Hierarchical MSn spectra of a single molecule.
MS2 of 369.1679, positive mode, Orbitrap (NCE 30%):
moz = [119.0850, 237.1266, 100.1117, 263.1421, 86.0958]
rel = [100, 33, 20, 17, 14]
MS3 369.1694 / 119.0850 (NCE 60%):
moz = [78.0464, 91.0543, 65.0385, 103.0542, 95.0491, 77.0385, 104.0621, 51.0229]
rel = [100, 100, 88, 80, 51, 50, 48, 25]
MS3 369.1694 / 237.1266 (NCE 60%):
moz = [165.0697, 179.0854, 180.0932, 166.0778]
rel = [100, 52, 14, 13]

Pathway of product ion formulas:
C22H25O5+, minus C13H14O5 gives C9H11+
C22H25O5+, minus C5H8O4 gives C17H17O+
Q: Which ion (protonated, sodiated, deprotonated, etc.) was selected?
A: [M+H-H2O]+
Q: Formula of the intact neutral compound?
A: C22H26O6
Q: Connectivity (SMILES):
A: O1C(CO)C(O)C(O)C(O)C12OCc1ccc(Cc3ccc(CC)cc3)cc12
Q: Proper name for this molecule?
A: Tofogliflozin
